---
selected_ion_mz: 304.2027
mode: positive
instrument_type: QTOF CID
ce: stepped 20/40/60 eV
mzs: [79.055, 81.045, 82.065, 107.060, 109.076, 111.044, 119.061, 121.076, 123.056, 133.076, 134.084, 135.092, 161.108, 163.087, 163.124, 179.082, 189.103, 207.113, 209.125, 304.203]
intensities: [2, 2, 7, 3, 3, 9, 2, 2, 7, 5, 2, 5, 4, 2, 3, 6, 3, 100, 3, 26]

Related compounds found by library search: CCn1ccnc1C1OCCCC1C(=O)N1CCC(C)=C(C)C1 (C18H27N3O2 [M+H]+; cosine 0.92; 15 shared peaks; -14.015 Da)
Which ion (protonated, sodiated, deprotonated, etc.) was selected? [M+H]+
Which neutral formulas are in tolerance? C10H25N9S (+0.2 ppm), C17H25N3O2 (+2.5 ppm), C15H30NO3P (-3.0 ppm), C10H22FN9O (+7.5 ppm), C12H23F2N7 (-9.5 ppm); 10 CHNOPSFCl formulas within 10 ppm
Which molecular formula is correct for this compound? C17H25N3O2
What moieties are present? amide, imidazole
Best-matching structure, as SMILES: C(=O)(C1CCCOC1c1nccn1CC)N1CC=C(C)CC1
